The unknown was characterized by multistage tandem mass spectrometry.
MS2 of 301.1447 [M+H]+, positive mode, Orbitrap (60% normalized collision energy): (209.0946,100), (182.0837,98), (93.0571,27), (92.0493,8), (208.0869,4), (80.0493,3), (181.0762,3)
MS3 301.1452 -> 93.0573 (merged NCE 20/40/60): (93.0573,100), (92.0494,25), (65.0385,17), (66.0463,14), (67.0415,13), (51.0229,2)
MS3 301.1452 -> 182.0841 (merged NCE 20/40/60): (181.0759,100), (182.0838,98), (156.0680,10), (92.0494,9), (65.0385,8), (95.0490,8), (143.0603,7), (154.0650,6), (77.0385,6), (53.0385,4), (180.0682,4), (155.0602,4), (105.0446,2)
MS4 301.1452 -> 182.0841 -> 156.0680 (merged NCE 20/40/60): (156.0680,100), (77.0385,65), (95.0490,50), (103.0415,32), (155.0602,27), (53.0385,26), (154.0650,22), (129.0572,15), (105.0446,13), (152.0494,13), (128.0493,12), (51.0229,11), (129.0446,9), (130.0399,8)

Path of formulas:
C19H17N4+ -(C13H10N3)-> C6H7N+
C19H17N4+ -(C7H7N2)-> C12H10N2+ -(C2H2)-> C10H8N2+
{"formula": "C19H16N4", "smiles": "c1cc(NCc2cccnc2)cc(-c2nc3ccccc3[nH]2)c1"}
